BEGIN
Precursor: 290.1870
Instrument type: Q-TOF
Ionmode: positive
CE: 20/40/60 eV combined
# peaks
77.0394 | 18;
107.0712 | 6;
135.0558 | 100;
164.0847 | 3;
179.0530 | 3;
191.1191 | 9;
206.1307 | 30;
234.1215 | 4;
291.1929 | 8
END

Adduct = [M+H-NH3]+
Neutral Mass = 306.2056
Formula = C16H26N4O2
Rdbe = 6
Smiles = CC(C)N(CC(N)=O)C(=O)c1cc(C2CC2)n(C(C)(C)C)n1
